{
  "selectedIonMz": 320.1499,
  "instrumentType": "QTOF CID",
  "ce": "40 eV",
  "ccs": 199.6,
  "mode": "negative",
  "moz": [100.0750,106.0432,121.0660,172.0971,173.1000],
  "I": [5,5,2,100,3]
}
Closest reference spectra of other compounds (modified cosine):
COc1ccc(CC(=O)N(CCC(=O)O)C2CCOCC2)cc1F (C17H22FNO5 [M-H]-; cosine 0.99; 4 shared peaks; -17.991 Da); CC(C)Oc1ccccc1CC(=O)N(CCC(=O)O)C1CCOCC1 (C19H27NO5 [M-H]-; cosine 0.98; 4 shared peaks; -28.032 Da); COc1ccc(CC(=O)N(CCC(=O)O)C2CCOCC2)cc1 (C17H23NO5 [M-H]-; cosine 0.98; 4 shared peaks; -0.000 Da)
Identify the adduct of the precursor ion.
[M-H]-
MONOISOTOPIC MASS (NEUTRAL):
321.1576
Possible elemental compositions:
C15H25F2NO2S (-0.7 ppm), C17H23NO5 (-1.4 ppm), C21H23NS (+6.4 ppm), C11H21F2N7S (+7.6 ppm), C10H23ClF3N5O (+8.9 ppm); 27 CHNOPSFCl formulas within 10 ppm
Predicted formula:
C17H23NO5
Which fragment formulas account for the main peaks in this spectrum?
172.0971 C8H14NO3-, 106.0432 C7H6O-, 100.0750 C5H10NO-
Structure, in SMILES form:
COc1ccccc1CC(=O)N(CCC(=O)O)C1CCOCC1
